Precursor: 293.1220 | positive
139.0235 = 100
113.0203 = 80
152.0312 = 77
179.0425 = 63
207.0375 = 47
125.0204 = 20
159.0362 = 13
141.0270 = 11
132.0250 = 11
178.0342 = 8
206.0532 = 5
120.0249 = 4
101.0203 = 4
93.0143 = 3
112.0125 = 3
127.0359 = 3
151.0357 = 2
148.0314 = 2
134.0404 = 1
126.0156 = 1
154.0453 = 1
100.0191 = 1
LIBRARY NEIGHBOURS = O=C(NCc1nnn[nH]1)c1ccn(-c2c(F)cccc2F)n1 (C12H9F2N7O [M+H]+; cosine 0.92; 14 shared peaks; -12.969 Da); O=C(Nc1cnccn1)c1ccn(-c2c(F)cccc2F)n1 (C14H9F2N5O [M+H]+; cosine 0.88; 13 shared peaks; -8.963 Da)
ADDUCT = [M+H]+
NEUTRAL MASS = 292.1136
CANDIDATE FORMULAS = C16H18ClFN2 (+1.6 ppm), C14H14F2N4O (+4.0 ppm), C13H24O3S2 (-6.7 ppm), C10H21N4O2PS (+8.4 ppm), C9H14F6N4 (+8.4 ppm); 30 CHNOPSFCl formulas within 10 ppm
FORMULA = C14H14F2N4O
FRAGMENTS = 207.0375 C10H5F2N2O+, 206.0532 C10H6F2N3+, 179.0425 C9H5F2N2+, 178.0342 C9H4F2N2+, 113.0203 C6H3F2+
SMILES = O=C(c1ccn(-c2c(F)cccc2F)n1)N1CCNCC1
NAME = 1-[1-(2,6-difluorophenyl)-1H-pyrazole-3-carbonyl]piperazine
INSTRUMENT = Bruker timsTOF Pro 2
COLLISION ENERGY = 60 eV
